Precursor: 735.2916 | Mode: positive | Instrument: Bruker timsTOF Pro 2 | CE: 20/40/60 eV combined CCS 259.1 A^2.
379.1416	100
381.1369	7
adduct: [2M+Na]+
formula: C15H24N4O4S
rdbe: 6
